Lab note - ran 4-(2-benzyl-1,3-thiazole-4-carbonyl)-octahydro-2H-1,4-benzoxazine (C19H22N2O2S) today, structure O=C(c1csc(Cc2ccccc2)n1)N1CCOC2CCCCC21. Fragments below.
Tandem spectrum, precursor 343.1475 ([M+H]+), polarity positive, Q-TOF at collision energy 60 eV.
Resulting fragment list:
91.055   100%
134.019   85%
202.033   26%
123.002   19%
201.048   12%
173.030   8%
147.027   7%
174.037   6%
123.027   5%
130.066   5%
136.015   4%
103.055   3%
65.039   2%
